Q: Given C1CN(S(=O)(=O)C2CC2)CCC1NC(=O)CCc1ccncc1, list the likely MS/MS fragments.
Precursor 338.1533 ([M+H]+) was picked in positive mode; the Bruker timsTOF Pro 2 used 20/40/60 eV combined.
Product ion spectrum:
{"msms": [[82.066,0.035],[105.058,0.026],[106.066,0.569],[134.028,0.109],[134.061,0.102],[151.087,0.028],[188.075,0.062],[338.155,1.000]]}
CCS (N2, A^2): 171.6
